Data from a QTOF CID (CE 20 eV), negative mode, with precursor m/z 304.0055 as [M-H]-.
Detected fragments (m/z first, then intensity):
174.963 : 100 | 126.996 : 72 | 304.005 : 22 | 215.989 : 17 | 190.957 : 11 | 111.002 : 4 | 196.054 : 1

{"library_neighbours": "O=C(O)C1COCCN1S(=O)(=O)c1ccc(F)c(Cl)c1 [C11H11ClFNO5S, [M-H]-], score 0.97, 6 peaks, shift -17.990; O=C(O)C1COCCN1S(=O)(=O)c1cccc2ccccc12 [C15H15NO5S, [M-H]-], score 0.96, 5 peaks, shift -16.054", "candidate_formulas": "C11H12ClNO5S (+1.0 ppm), C8H11Cl2F2N3O3 (-5.8 ppm), C7H16NO6PS2 (-9.5 ppm); 66 CHNOPSFCl formulas within 10 ppm", "formula": "C11H12ClNO5S", "fragments": "215.989 C8H7ClNO2S-; 174.963 C6H4ClO2S-; 111.002 C6H4Cl-", "groups": "carboxylic acid; sulfonamide; benzene ring; morpholine; aryl chloride", "smiles": "O=C(O)C1COCCN1S(=O)(=O)c1cccc(Cl)c1", "name": "4-(3-chlorobenzenesulfonyl)morpholine-3-carboxylic acid"}
